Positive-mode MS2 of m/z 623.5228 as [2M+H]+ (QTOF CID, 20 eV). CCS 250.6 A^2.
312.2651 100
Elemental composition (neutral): C17H33N3O2. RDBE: 3.
